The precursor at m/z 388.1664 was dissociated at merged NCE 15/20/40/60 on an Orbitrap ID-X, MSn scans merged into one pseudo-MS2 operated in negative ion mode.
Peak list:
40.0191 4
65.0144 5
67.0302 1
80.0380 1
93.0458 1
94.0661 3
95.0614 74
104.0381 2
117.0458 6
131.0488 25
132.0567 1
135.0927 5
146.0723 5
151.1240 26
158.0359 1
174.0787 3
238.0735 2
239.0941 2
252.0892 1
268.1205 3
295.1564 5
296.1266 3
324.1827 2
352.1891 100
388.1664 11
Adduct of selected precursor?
[M+Cl]-
Fragment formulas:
352.1891 C18H22N7O-, 151.1240 C9H15N2-, 146.0723 C8H8N3-, 135.0927 C8H11N2-, 95.0614 C5H7N2-, 94.0661 C6H8N-
Fragment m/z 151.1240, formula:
C9H15N2-
What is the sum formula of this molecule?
C18H23N7O
RDBE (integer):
11
Candidate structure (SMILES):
CCc1c(C(=O)Nc2cccc(-c3nnnn3C)c2)cnn1C(C)(C)C
